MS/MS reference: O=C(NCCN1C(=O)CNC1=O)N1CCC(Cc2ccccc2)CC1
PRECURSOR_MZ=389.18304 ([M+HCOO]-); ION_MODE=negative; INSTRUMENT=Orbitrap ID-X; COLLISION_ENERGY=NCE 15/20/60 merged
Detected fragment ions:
(343.17688,100.0) (C18H23N4O3-)
(99.01956,36.5) (C3H3N2O2-)
(41.99810,26.4) (CNO-)
(168.04075,16.5) (C6H6N3O3-)
(44.99775,3.6)
